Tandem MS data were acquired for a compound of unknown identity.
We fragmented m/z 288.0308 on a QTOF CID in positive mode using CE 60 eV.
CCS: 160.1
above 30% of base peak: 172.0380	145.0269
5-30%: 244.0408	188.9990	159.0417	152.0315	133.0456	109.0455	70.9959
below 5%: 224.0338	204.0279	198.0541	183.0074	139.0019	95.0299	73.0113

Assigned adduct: [M+H]+. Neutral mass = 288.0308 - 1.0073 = 287.0235 Da.
The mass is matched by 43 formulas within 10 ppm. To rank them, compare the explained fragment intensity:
C12H8F3NO2S +2.6 ppm, 100%
C9H9F4NO3S -1.4 ppm, 99%
C8H15FNO3PS2 +7.0 ppm, 99%
Looks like C12H8F3NO2S is the answer: fragments fit, +2.6 ppm, RDBE 8.
The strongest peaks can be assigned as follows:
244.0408 C11H9F3NS+, loss of carbon dioxide (CO2)
224.0338 C11H8F2NS+, loss of CHFO2
145.0269 C7H4F3+, loss of C5H5NO2S
Matched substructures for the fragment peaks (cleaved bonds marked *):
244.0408 *c1sc(-c2ccc(C(F)(F)F)cc2)nc1C
145.0269 *c1ccc(C(F)(F)F)cc1
The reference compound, Cc1nc(-c2ccc(C(F)(F)F)cc2)sc1C(=O)O, has the formula C12H8F3NO2S.
